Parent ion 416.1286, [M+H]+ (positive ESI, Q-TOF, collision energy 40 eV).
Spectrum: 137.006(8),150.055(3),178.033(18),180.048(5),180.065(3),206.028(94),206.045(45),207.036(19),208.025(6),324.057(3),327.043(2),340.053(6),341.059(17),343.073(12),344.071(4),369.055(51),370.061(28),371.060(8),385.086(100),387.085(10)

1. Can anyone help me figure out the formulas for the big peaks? 385.086 C19H17N2O5S+, 370.061 C18H14N2O5S+, 369.055 C18H13N2O5S+, 341.059 C17H13N2O4S+, 207.036 C10H9NO2S+, 206.045 C10H8NO4+, 206.028 C10H8NO2S+, 178.033 C9H8NOS+
2. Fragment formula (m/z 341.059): C17H13N2O4S+
3. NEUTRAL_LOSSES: CH5N (methylamine) to 385.086
4. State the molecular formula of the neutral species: C20H21N3O5S
5. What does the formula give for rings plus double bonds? 12
6. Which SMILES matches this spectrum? CNC(=O)c1cc(OC)c(OC)cc1NC(=O)c1sc(-c2ccc(C)o2)nc1C
